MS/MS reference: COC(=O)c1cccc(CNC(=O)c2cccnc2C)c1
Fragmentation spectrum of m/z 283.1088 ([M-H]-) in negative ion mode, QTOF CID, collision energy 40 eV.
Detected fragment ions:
92.051(1.00)
131.038(0.10)
190.053(0.06)
135.043(0.06)
104.050(0.05)
CCS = 172.7
